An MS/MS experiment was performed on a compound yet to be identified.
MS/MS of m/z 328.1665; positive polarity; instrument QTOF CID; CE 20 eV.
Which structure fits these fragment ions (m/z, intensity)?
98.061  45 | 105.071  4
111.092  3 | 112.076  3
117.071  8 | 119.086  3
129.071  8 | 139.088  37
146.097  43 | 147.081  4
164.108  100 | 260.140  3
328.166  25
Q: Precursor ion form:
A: [M+H]+
Q: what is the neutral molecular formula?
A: C18H21N3O3
Q: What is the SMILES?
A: Cc1noc(C2CC2)c1NC(=O)NCC1Cc2ccccc2CO1
Q: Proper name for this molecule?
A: 3-(5-cyclopropyl-3-methyl-1,2-oxazol-4-yl)-1-{[(3S)-3,4-dihydro-1H-2-benzopyran-3-yl]methyl}urea
